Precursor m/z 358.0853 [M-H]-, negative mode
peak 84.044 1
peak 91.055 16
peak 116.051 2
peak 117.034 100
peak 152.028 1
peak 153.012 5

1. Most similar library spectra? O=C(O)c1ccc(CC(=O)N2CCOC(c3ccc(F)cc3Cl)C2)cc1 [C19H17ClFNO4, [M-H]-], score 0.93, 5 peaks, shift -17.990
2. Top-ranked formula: C19H18ClNO4
3. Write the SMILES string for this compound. O=C(O)c1ccc(CC(=O)N2CCOC(c3ccccc3Cl)C2)cc1
4. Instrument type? Bruker timsTOF Pro 2
5. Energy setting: 60 eV
6. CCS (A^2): 184.1
